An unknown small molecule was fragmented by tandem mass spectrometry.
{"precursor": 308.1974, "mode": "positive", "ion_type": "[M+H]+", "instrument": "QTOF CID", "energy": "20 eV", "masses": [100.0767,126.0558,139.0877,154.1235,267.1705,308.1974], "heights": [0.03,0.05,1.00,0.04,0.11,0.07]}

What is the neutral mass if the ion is [M+H]+? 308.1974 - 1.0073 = 307.1901 Da.
14 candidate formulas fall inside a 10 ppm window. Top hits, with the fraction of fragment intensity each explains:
C9H25N9OS -0.5 ppm, 100%
C16H25N3O3 +1.7 ppm, 100%
C10H26N7O2P +5.1 ppm, 100%
C9H22FN9O2 +6.8 ppm, 100%
C14H24F3N3O +9.7 ppm, 96%
Result: C16H25N3O3 (+1.7 ppm, RDBE 6). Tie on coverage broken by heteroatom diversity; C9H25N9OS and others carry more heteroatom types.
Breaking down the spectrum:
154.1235 C9H16NO+, loss of C7H10N2O2
139.0877 C7H11N2O+, loss of C9H15NO2
126.0558 C6H8NO2+, loss of C10H18N2O
100.0767 C5H10NO+, loss of C11H16N2O2; methylene-morpholinium
Annotation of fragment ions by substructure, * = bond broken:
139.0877 *CN(C)c1c(C)noc1C
What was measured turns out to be Cc1noc(C)c1N(C)CC(=O)N1CCOC2CCCCC21, i.e. C16H25N3O3.
